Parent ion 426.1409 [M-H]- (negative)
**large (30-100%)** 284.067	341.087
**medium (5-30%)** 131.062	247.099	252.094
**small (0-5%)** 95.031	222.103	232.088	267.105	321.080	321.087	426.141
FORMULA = C21H22FN5O2S
SMILES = n1(-c2ccc(C)cc2)c(SCC(=O)NC(=O)NC(C)C)nnc1-c1ccccc1F
INSTRUMENT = Bruker timsTOF Pro 2
COLLISION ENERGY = 20/40/60 eV combined
CCS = 201.6
